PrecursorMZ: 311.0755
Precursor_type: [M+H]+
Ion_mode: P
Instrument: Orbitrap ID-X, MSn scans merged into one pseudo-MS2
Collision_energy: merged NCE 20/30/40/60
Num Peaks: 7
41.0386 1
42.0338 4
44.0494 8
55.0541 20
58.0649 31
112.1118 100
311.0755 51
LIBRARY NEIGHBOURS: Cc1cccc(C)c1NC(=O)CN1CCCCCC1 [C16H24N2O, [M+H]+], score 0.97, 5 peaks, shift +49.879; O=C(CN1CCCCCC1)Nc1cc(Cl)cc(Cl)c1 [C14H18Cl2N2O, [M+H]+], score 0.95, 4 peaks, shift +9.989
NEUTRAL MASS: 310.0681
FORMULA: C14H19BrN2O
FRAGMENTS: 112.1118 C7H14N+; 58.0649 C3H8N+; 55.0541 C4H7+
GROUPS: amide; tertiary amine; benzene ring; aryl bromide
SMILES: O=C(CN1CCCCCC1)Nc1ccc(Br)cc1
NAME: 2-(azepan-1-yl)-N-(4-bromophenyl)acetamide
